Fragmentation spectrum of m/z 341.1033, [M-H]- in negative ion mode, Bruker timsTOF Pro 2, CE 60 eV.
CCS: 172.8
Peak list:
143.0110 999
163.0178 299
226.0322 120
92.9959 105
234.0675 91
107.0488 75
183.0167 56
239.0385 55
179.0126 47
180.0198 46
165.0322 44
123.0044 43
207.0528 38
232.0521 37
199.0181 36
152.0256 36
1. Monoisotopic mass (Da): 342.1104
2. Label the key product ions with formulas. 234.0675 C14H8N3O-, 163.0178 C7H3F4-, 143.0110 C7H2F3-
3. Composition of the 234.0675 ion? C14H8N3O-
4. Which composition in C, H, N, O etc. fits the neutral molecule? C15H14F4N4O
5. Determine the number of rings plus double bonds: 9
6. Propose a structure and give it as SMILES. O=C(c1cccc(C(F)(F)F)c1F)N1CCCCC1c1nc[nH]n1
